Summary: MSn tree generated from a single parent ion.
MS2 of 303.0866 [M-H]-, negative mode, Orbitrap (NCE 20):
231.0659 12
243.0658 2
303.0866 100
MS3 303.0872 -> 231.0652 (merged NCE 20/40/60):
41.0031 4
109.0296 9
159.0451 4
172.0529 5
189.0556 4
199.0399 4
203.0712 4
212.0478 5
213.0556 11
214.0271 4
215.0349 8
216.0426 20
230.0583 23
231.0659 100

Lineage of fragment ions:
C16H15O6- -(C3H4O2)-> C13H11O4-
{"formula": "C16H16O6", "class": "Ethers", "smiles": "OCC1(O)COc2cc(O)ccc2-c2cc(O)c(O)cc2C1", "name": "(R)-7-(Hydroxymethyl)-7,8-dihydro-6H-dibenzo[b,d]oxocine-3,7,10,11-tetraol"}
